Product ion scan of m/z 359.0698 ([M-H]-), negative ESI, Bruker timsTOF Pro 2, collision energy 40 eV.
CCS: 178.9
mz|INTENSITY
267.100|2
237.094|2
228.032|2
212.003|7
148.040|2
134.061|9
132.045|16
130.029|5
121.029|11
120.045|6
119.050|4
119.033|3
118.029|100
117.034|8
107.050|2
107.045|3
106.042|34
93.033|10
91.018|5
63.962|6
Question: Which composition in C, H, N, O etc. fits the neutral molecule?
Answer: C17H16N2O5S
Question: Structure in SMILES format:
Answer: CC(NS(=O)(=O)Cc1noc2ccccc12)c1ccc2c(c1)OCO2
